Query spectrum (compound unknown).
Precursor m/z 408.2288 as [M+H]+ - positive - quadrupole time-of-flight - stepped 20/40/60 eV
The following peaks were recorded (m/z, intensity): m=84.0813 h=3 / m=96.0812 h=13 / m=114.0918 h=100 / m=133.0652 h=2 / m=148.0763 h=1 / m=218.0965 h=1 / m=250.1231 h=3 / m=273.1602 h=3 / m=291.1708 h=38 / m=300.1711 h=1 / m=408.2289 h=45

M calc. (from [M+H]+): 408.2288 - 1.0073 = 407.2215 Da
formula_candidates=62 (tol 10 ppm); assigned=C24H29N3O3; error=+1.6 ppm; rdbe=12
Sub-formulas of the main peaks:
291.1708 C16H23N2O3+, loss of C8H7N
273.1602 C16H21N2O2+, loss of C8H9NO
114.0918 C6H12NO+, loss of C18H18N2O2
96.0812 C6H10N+, loss of C18H20N2O3
84.0813 C5H10N+, loss of C19H20N2O3; tetrahydropyridinium (piperidine type)
Fragmentation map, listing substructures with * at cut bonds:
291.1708 *C(CNC(=O)CN1CCCC(O)C1)c1ccc(OC)cc1
273.1602 *C1CCCN(CC(=O)NCC(*)c2ccc(OC)cc2)C1
114.0918 *CN1CCCC(O)C1
96.0812 *CN1CCCC(*)C1
Compound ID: 2-(3-hydroxypiperidin-1-yl)-N-[2-(1H-indol-3-yl)-2-(4-methoxyphenyl)ethyl]acetamide; molecular formula C24H29N3O3; SMILES COc1ccc(C(CNC(=O)CN2CCCC(O)C2)c2c[nH]c3ccccc23)cc1
